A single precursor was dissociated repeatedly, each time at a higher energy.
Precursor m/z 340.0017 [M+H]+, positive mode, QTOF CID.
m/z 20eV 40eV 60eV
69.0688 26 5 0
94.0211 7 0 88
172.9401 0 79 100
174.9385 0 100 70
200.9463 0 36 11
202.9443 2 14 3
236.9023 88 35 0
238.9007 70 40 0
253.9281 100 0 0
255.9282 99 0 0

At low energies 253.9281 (C6H6BrFNO2S+) dominates the spectrum; 172.9401 (C6H3BrF+) does so at high energies.
Top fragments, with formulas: 253.9281 C6H6BrFNO2S+; 236.9023 C6H3BrFO2S+; 172.9401 C6H3BrF+; 94.0211 C6H3F+; 69.0688 C5H9+. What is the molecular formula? C11H15BrFNO3S. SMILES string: CC(C)C(CO)NS(=O)(=O)c1cc(Br)ccc1F. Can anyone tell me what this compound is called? 5-bromo-2-fluoro-N-[(2S)-1-hydroxy-3-methylbutan-2-yl]benzene-1-sulfonamide.
